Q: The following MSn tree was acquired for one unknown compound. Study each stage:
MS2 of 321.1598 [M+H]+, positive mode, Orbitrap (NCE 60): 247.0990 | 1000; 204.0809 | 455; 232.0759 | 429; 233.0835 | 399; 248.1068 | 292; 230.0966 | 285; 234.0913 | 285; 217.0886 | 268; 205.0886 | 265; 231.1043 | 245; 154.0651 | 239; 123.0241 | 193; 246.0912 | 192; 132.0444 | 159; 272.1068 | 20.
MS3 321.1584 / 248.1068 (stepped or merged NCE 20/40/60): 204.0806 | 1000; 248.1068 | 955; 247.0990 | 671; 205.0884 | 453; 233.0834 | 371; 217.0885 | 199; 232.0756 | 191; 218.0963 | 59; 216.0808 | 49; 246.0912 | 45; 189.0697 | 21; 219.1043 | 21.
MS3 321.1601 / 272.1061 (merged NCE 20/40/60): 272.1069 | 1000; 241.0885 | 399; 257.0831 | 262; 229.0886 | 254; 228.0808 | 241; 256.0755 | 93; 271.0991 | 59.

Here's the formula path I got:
C20H21N2O2+, minus C3H7NO gives C17H14NO+
C20H21N2O2+, minus CH7NO gives C19H14NO+
1. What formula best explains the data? C20H20N2O2
2. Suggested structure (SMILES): COc1cccc(-c2[nH]c3ccccc3c2C2CCC(=O)N2C)c1
